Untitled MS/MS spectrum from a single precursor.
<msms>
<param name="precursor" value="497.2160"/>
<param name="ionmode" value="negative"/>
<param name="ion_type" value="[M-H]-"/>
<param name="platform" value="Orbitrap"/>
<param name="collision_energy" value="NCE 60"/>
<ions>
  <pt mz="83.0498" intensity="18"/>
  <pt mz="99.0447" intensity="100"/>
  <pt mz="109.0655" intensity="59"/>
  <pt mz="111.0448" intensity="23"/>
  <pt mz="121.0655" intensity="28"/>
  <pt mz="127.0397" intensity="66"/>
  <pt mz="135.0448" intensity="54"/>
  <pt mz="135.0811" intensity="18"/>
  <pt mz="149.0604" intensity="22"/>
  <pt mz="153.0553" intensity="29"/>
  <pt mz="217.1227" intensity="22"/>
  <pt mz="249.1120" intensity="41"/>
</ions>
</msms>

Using [M-H]-, the arithmetic 497.2160 + 1.0073 gives 498.2233 Da for M.
Neutral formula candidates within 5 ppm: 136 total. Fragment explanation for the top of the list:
C26H33F3O6 +0.7 ppm, 100%
C21H31FN6O7 -1.1 ppm, 100%
C24H30N6O6 +1.2 ppm, 100%
C28H34O8 -4.2 ppm, 100%
Result: C28H34O8 (-4.2 ppm, RDBE 12). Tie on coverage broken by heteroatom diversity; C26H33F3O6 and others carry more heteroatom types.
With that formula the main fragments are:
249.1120 C14H17O4-, loss of C14H16O4
217.1227 C14H17O2-, loss of C14H16O6
153.0553 C8H9O3-, loss of C20H24O5
135.0448 C8H7O2-, loss of C20H26O6
127.0397 C6H7O3-, loss of C22H26O5
121.0655 C8H9O-, loss of C20H24O7
111.0448 C6H7O2-, loss of C22H26O6
109.0655 C7H9O-, loss of C21H24O7
99.0447 C5H7O2-, loss of C23H26O6
Product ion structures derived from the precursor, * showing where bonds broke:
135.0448 *C(=O)C(*)=C(O)C=CC=CC
127.0397 *C1(C)OC(=O)C(C)=C1O
111.0448 *C1=C(C)C(=O)OC1(*)C
Which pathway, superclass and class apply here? Polyketides / Aromatic polyketides / Sorbicilinoids
Which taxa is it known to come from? Trichoderma citrinoviride
This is Dihydrotrichotetronine (C28H34O8): CC=CC=CC(O)=C1C(=O)C2(C)C(=O)C(C)(O)C1C(C1(C)OC(=O)C(C)=C1O)C2C(=O)CCC=CC
